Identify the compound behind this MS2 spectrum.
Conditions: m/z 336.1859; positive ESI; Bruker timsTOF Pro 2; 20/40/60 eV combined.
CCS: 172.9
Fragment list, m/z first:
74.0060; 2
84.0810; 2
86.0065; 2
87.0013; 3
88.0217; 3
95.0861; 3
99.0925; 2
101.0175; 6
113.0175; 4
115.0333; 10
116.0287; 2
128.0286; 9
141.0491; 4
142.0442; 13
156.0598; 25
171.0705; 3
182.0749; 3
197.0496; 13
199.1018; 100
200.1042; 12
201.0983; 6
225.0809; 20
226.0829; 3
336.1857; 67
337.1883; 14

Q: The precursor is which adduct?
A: [M+H]+
Q: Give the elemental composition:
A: C16H25N5OS
Q: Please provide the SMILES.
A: Cc1nsc(N2CCCN(C(=O)NCC3CC=CCC3)CC2)n1
